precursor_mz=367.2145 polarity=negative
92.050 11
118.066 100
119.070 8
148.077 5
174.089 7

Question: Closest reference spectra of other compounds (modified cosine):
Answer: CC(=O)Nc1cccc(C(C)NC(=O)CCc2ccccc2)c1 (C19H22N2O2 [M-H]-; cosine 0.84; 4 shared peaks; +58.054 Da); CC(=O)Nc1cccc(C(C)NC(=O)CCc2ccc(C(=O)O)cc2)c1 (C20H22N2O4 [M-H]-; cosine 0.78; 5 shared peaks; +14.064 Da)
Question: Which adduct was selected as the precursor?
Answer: [M-H]-
Question: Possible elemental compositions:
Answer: C21H28N4O2 (+1.5 ppm), C18H29FN4O3 (-1.6 ppm), C13H29FN6O5 (+9.3 ppm); 41 CHNOPSFCl formulas within 10 ppm
Question: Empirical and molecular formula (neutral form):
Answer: C21H28N4O2
Question: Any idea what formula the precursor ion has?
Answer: C21H27N4O2-
Question: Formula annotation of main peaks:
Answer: 148.077 C9H10NO-, 118.066 C8H8N-, 92.050 C6H6N-
Question: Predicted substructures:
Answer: amide; urea; benzene ring; piperidine
Question: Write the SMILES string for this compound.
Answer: CCC(=O)Nc1ccc(C(C)NC(=O)N2CCC(n3cccc3)CC2)cc1
Question: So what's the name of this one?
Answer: N-[1-(4-propanamidophenyl)ethyl]-4-(1H-pyrrol-1-yl)piperidine-1-carboxamide
Question: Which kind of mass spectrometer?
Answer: Bruker timsTOF Pro 2
Question: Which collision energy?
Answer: 60 eV
Question: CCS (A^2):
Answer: 200.5
